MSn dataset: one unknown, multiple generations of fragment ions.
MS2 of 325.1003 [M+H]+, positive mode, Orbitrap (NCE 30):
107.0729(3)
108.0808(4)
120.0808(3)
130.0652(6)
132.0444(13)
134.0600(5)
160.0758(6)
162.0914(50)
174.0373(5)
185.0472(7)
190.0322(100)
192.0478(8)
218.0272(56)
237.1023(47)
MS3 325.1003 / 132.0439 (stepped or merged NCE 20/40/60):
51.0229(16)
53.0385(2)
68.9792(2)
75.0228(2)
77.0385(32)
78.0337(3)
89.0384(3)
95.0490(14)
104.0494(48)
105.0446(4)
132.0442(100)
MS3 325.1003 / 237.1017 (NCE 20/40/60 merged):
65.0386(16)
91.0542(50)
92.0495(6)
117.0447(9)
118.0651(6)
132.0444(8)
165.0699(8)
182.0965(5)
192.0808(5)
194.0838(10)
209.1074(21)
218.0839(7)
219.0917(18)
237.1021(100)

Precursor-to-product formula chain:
C18H17N2O2S+, minus C10H11NOS gives C8H6NO+
C18H17N2O2S+, minus C3H4OS gives C15H13N2O+
1. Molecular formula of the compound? C18H16N2O2S
2. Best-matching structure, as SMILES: Cc1ccc(N2C(=O)CCSC23C(=O)Nc2ccccc23)cc1
